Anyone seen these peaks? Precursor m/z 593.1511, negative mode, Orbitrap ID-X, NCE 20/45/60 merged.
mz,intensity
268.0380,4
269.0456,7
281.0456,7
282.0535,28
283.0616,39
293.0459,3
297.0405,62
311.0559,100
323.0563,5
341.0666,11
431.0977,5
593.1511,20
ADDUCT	[M-H]-
NEUTRAL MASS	594.1585
PRECURSOR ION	C27H29O15-
FORMULA	C27H30O15
CLASS	Flavonoids
SMILES	c1cc(O)ccc1-c1cc(=O)c2c(O)c(C3OC(CO)C(O)C(O)C3O)c(OC3OC(CO)C(O)C(O)C3O)cc2o1
NAME	Saponarin
REPORTED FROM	Plagiomnium cuspidatum, Hordeum vulgare, Bryonia dioica, among others
